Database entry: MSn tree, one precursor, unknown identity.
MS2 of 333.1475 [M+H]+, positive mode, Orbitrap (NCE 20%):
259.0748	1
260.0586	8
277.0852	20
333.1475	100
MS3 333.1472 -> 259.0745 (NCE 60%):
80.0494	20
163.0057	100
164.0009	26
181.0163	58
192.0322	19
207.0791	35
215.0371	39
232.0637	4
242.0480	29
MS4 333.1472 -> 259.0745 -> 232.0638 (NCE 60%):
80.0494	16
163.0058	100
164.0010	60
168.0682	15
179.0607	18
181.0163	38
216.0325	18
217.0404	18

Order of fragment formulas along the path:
C17H22ClN4O+ -(C4H10O)-> C13H12ClN4+ -(CHN)-> C12H11ClN3+
Question: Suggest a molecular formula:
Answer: C17H21ClN4O
Question: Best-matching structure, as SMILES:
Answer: c12cc(Cl)ccc1nc(N1CCC(C(=O)NC(C)(C)C)C1)cn2
